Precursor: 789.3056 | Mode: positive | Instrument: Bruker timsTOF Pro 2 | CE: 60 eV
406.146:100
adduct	[2M+Na]+
formula	C17H20F3N5O2
